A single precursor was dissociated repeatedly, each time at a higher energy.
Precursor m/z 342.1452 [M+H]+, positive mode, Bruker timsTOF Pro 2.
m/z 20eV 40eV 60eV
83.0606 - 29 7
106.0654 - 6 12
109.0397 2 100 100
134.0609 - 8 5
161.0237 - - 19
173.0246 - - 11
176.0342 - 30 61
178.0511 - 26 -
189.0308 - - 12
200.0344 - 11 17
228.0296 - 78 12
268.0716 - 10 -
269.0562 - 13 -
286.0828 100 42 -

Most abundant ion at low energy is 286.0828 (C14H12N3O4+); at high energy it is 109.0397 (C5H5N2O+).
Q: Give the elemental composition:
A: C18H19N3O4
Q: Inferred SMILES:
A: c1cc2oc(C(=O)O)cc2cc1NC(=O)c1cn(C(C)(C)C)nc1C
